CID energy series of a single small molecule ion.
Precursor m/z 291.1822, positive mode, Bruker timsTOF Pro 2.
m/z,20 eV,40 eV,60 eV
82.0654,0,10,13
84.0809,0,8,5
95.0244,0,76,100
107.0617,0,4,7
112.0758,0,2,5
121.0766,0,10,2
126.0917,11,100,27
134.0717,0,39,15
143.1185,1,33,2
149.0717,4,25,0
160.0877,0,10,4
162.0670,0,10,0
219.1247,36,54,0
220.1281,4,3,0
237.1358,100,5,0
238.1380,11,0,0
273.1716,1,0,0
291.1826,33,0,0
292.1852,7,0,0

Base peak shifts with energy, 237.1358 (C11H17N4O2+) first, then 95.0244 (C4H3N2O+) at the top of the ramp.
adduct: [M+H]+
fragments: 237.1358 C11H17N4O2+, 219.1247 C11H15N4O+, 160.0877 C9H10N3+, 149.0717 C8H9N2O+, 143.1185 C7H15N2O+, 134.0717 C7H8N3+, 126.0917 C7H12NO+, 95.0244 C4H3N2O+
formula: C15H22N4O2
smiles: c1cnn(C2CCC2)c1C(=O)NCC1CCN(C)C(=O)C1
